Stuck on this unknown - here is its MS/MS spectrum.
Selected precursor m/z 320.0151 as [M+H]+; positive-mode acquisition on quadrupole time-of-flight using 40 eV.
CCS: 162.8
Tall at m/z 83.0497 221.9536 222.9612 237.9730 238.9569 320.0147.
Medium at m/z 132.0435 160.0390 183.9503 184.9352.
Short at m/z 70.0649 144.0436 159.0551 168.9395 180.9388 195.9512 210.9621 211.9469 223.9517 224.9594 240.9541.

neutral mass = 319.0069
precursor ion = C12H11BrN5O+
fragments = 237.9730 C7H5BrN5+
formula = C12H10BrN5O
rdbe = 10
groups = pyridine, aryl bromide
smiles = CC1(c2nc(-c3cc(Br)cn4ncnc34)no2)CC1
